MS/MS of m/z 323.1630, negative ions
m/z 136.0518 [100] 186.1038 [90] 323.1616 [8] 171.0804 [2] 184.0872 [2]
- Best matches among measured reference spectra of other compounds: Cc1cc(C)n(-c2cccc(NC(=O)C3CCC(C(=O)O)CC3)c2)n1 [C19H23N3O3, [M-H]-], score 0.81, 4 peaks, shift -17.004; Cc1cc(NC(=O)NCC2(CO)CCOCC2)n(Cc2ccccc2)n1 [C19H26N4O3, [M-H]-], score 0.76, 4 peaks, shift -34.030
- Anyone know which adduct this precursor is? [M-H]-
- Which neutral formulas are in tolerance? C14H29FN2OS2 (-0.8 ppm), C17H20N6O (+1.3 ppm), C13H25FN2O6 (+1.9 ppm); 34 CHNOPSFCl formulas within 10 ppm
- What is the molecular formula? C17H20N6O
- Any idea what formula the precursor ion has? C17H19N6O-
- MS2 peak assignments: 186.1038 C11H12N3-, 136.0518 C6H6N3O-
- Structure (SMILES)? Cc1ccccc1-c1cc(NC(=O)Nc2c(C)n[nH]c2C)n(C)n1
- Instrument: Bruker timsTOF Pro 2
- Collision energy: 20 eV
- CCS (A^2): 189.2
